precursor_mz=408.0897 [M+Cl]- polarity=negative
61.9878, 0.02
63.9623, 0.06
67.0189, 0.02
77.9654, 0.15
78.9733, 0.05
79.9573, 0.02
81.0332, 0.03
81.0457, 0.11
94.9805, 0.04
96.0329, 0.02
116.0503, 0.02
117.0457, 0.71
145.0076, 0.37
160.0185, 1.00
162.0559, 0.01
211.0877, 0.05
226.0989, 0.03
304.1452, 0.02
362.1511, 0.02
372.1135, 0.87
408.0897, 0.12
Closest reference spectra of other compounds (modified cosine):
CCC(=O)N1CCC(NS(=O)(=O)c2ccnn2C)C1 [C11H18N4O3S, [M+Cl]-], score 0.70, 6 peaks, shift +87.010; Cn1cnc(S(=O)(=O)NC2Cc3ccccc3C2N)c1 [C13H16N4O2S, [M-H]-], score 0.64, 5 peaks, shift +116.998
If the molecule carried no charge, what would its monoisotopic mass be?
373.1209
Formulas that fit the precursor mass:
C11H20N9O2PS (+1.3 ppm), C17H19N5O3S (-1.5 ppm), C25H15N3O (-3.3 ppm), C10H21F5N3O4P (+3.5 ppm), C14H26ClFNO5P (-4.9 ppm); 53 CHNOPSFCl formulas within 5 ppm
Top-ranked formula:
C17H19N5O3S
Annotate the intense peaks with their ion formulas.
372.1135 C17H18N5O3S-; 160.0185 C4H6N3O2S-; 145.0076 C4H5N2O2S-; 117.0457 C7H5N2-; 81.0457 C4H5N2-; 78.9733 HNO2S-; 77.9654 NO2S-; 63.9623 O2S-
Q: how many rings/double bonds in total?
11
Structure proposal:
Cn1cnc(S(=O)(=O)N2CCC(C(=O)Nc3cccc(C#N)c3)CC2)c1
Instrument:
Orbitrap ID-X, MSn scans merged into one pseudo-MS2
Energy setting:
stepped or merged NCE 15/20/40/60
